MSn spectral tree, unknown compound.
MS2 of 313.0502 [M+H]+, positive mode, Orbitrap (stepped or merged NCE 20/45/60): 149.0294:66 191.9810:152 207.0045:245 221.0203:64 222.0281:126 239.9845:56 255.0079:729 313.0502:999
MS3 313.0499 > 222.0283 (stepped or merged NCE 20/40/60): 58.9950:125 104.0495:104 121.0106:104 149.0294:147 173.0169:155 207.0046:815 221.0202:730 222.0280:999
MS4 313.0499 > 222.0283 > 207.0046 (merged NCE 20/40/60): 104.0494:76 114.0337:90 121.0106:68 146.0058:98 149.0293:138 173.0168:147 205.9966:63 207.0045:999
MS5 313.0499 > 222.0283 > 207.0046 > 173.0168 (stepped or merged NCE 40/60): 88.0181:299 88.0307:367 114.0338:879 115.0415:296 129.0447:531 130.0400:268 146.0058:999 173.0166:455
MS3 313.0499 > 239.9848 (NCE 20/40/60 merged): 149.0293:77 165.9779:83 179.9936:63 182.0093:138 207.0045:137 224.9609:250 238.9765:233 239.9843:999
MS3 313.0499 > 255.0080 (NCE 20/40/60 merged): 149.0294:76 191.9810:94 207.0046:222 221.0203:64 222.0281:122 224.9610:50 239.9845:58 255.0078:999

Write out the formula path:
C13H17N2OS3+ -(C3H7OS)-> C10H10N2S2+ -(CH3)-> C9H7N2S2+ -(H2S)-> C9H5N2S+
C13H17N2OS3+ -(C4H9O)-> C9H8N2S3+
C13H17N2OS3+ -(C3H6O)-> C10H11N2S3+
- What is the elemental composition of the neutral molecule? C13H16N2OS3
- Which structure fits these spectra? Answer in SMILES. CSc1nc(SC)c2c3c(sc2n1)COC(C)(C)C3
